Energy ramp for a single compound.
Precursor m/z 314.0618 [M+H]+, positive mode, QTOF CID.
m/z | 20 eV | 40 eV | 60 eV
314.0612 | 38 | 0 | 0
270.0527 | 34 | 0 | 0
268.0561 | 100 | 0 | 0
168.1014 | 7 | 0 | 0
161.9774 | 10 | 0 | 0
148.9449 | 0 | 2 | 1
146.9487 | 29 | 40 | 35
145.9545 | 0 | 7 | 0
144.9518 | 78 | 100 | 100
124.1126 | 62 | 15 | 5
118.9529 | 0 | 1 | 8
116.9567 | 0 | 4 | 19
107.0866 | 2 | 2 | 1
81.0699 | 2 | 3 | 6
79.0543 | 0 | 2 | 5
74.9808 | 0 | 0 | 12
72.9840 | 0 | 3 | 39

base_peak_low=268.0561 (C13H15ClNOS+); base_peak_high=144.9518 (C5H2ClOS+)
1. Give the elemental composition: C14H16ClNO3S
2. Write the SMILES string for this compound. O=C(O)C1CC2CCCCC2N1C(=O)c1ccc(Cl)s1
3. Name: 1-(5-chlorothiophene-2-carbonyl)-octahydro-1H-indole-2-carboxylic acid
